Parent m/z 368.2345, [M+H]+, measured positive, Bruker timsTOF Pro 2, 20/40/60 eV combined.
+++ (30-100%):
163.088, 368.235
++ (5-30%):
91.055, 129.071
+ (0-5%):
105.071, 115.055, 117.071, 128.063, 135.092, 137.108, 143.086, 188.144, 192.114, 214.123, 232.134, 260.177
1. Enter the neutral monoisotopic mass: 367.2260
2. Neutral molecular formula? C22H29N3O2
3. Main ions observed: 163.088 C9H11N2O+; 129.071 C10H9+; 91.055 C7H7+
4. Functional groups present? amide, alcohol, benzene ring, piperidine, pyrazole
5. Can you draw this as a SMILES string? Cn1nc2c(c1C(=O)N1CCCC(CO)(Cc3ccccc3)C1)CCCC2
